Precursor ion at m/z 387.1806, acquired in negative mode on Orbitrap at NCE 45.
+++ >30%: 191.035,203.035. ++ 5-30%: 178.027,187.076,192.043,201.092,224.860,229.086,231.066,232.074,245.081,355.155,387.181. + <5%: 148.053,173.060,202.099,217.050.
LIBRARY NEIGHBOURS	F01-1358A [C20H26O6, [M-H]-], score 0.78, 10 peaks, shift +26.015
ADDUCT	[M-H]-
CANDIDATE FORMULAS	C12H26F2N6O6 (-0.8 ppm), C22H28O6 (-1.8 ppm), C18H24F4N4O (-1.9 ppm), C20H27F3O4 (+4.5 ppm); 45 CHNOPSFCl formulas within 5 ppm
FORMULA	C22H28O6
NEUTRAL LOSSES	CH4O (methanol) to 355.155
RDBE	9
CLASS	Prenol lipids / Terpene lactones
SMILES	COc1c(C)c2c(c(O)c1CC=C(C)CCC=C(C)CCC(=O)O)C(=O)OC2
NAME	Mycophenolic acid IV
